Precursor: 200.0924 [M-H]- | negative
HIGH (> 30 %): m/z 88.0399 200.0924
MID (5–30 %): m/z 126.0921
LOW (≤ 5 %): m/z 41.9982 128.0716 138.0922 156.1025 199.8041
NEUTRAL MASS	201.1001
FORMULA	C9H15NO4
DIAGNOSTIC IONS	41.9982 = cyanate
SMILES	CC(NC(=O)C1CCOCC1)C(=O)O
INSTRUMENT	Orbitrap ID-X, MSn scans merged into one pseudo-MS2
COLLISION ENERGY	stepped or merged NCE 20/30/40/60
